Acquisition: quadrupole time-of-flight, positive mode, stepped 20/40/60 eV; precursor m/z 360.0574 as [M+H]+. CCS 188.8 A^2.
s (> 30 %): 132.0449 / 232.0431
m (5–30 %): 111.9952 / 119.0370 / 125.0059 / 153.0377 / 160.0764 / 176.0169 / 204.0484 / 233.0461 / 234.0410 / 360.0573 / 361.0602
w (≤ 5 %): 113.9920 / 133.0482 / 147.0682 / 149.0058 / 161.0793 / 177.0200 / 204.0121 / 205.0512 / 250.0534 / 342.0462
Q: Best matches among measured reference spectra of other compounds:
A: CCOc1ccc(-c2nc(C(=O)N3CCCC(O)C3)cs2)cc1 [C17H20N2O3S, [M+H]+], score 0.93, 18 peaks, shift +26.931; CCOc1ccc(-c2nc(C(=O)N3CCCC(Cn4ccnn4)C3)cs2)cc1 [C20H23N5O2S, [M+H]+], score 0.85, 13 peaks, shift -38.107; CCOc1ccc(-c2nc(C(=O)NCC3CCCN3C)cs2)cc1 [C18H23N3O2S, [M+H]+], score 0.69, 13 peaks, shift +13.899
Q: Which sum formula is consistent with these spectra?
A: C17H14ClN3O2S
Q: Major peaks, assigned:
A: 232.0431 C12H10NO2S+; 204.0484 C11H10NOS+; 176.0169 C9H6NOS+
Q: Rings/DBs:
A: 12
Q: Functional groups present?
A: amide, benzene ring, pyridine, thiazole, aryl chloride
Q: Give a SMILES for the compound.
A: CCOc1ccc(-c2nc(C(=O)Nc3ccc(Cl)cn3)cs2)cc1
Q: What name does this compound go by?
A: N-(5-chloropyridin-2-yl)-2-(4-ethoxyphenyl)-1,3-thiazole-4-carboxamide
